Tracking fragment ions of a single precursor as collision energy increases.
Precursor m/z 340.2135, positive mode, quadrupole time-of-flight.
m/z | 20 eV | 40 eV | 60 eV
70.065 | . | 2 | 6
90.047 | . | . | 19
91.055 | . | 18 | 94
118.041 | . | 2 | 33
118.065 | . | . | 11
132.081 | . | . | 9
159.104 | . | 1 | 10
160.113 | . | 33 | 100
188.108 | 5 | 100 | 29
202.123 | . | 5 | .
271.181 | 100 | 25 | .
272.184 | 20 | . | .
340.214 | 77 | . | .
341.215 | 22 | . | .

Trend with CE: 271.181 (C17H23N2O+) dominant early, 160.113 (C11H14N+) dominant late.
adduct	[M+H]+
fragments	271.181 C17H23N2O+, 188.108 C12H14NO+, 160.113 C11H14N+, 159.104 C11H13N+, 118.065 C8H8N+, 118.041 C6H4N3+, 91.055 C7H7+, 90.047 C7H6+
formula	C19H25N5O
smiles	O=C(c1ccc(CN2CCCC2Cn2cncn2)cc1)N1CCCC1
